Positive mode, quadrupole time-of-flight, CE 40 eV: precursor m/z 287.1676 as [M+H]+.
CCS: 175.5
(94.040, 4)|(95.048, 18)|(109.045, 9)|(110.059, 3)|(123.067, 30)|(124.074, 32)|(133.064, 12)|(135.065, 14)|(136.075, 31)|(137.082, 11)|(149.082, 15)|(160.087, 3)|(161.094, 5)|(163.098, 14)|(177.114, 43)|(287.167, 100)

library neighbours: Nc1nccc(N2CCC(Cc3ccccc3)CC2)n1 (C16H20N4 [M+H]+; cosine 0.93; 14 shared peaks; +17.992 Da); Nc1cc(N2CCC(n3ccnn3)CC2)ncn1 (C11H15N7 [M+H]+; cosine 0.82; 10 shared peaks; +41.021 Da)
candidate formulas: C15H26O3S (+0.2 ppm), C13H20F2N4O (-0.7 ppm), C16H19FN4 (+3.3 ppm), C12H24F2O5 (+4.0 ppm), C13H25F3OS (+8.7 ppm); 13 CHNOPSFCl formulas within 10 ppm
formula: C16H19FN4
precursor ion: C16H20FN4+
groups: benzene ring, piperidine, pyrimidine, aryl fluoride
smiles: Nc1nccc(N2CCC(Cc3cccc(F)c3)CC2)n1
